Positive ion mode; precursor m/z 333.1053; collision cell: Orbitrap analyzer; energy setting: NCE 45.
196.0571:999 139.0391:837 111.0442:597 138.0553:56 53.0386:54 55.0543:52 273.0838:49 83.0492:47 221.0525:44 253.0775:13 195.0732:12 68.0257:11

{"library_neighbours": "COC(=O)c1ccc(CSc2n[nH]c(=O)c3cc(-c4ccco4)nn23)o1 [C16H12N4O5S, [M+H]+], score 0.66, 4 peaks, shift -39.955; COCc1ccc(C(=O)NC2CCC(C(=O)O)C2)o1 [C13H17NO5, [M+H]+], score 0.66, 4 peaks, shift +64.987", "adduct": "[M+H]+", "neutral_mass": "332.0972", "candidate_formulas": "C17H14F2N2O3 (+2.3 ppm), C11H16N4O8 (+3.6 ppm), C9H18F2N4O5S (+4.3 ppm), C11H25ClN2O3S2 (-4.5 ppm); 39 CHNOPSFCl formulas within 5 ppm", "formula": "C17H14F2N2O3", "fragments": "273.0838 C15H11F2N2O+; 221.0525 C11H7F2N2O+; 139.0391 C7H7O3+; 138.0553 C7H8NO2+; 111.0442 C6H7O2+; 83.0492 C5H7O+; 55.0543 C4H7+; 53.0386 C4H5+", "class": "Quinolines and derivatives / Haloquinolines", "smiles": "COCc1ccc(C(=O)Nc2cc(C)nc3c(F)cc(F)cc23)o1"}
